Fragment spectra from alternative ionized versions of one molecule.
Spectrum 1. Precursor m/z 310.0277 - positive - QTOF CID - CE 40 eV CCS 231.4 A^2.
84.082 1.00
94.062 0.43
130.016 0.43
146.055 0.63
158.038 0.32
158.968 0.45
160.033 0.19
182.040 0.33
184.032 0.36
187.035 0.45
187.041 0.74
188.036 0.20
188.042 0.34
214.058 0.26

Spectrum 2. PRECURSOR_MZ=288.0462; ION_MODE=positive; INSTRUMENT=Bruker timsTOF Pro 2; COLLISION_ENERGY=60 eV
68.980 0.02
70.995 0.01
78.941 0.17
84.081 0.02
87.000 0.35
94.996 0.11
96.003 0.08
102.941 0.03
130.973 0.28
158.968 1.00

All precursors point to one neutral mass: 287.0385 from 310.0277 as [M+Na]+, 287.0389 from 288.0462 as [M+H]+.
{"formula": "C12H14ClNO3S", "fragments": "from the [M+H]+ precursor, 158.968 C6H4ClOS+; 130.973 C5H4ClS+; 96.003 C5H4S+; 94.996 C5H3S+", "smiles": "OC(=O)C(C)N(C(=O)c1scc(C)c1Cl)C1CC1"}
